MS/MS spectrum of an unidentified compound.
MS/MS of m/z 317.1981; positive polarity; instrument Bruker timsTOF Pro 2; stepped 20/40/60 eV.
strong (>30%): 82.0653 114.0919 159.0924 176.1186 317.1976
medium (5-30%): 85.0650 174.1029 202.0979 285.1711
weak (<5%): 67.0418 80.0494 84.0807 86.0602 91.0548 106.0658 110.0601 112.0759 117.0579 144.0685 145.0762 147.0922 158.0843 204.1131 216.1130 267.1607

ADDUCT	[M+H]+
NEUTRAL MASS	316.1899
NEUTRAL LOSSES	CH4O (methanol) to 285.1711
FORMULA	C17H24N4O2
RDBE	8
SMILES	COCC1(C(=O)NCc2nc3cc(C)ccc3n2C)CCCN1
NAME	N-[(1,5-dimethyl-1H-1,3-benzodiazol-2-yl)methyl]-2-(methoxymethyl)pyrrolidine-2-carboxamide
